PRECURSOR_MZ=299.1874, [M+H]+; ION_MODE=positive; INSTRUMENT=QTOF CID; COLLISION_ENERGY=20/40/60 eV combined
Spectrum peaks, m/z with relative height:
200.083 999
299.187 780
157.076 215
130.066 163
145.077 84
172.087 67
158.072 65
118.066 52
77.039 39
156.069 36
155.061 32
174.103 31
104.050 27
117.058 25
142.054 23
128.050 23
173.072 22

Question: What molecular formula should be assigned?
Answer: C17H22N4O
Question: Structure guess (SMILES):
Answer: Cc1c(NC(=O)NCC2(C)CCC2)cnn1-c1ccccc1
